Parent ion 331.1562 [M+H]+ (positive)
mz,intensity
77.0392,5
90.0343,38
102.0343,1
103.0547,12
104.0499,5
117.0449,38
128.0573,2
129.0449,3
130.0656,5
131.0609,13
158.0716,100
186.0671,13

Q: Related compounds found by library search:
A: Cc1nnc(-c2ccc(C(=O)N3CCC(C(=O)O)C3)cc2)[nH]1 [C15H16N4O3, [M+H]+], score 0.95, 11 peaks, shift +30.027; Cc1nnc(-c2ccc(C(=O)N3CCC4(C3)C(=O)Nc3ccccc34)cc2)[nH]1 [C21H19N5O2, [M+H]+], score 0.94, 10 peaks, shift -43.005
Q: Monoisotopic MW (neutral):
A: 330.1481
Q: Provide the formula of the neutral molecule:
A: C20H18N4O
Q: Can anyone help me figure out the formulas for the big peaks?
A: 186.0671 C10H8N3O+; 158.0716 C9H8N3+; 90.0343 C6H4N+
Q: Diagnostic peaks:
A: 77.0392 = phenyl
Q: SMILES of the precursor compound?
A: Cc1nnc(-c2ccc(C(=O)N3CC4(CC4)c4ccccc43)cc2)[nH]1
Q: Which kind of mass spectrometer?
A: Bruker timsTOF Pro 2
Q: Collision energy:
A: 60 eV
Q: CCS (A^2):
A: 185.1
